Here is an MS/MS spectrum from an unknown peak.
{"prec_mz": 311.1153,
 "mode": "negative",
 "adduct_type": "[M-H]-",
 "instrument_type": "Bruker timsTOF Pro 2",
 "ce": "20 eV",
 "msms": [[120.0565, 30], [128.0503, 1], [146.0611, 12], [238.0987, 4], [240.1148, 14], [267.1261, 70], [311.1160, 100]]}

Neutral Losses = CO2 (carbon dioxide) to 267.1261
Formula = C16H16N4O3
Smiles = C(=O)(c1cccc(C(=O)O)c1)N1CCN(c2cnccn2)CC1
